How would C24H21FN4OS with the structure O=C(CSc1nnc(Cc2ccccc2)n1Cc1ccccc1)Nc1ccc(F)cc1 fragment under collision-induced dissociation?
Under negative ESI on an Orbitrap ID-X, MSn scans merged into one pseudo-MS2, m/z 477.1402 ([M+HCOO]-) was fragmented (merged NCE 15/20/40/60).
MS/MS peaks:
Intense: [57.9755 [CNS-]	182.0079 [C8H5FNOS-]	189.0361	267.1049	280.0910 [C16H14N3S-]	320.0860 [C18H14N3OS-]	431.1351 [C24H20FN4OS-]]
Moderate: [116.0507 [C8H6N-]	131.0612	135.0365	149.0278	154.0129 [C7H5FNS-]	160.0223	162.0016 [C8H4NOS-]	190.0441 [C9H8N3S-]	248.1188 [C16H14N3-]	279.0831]
Faint: [163.0223	266.0971	357.1519]
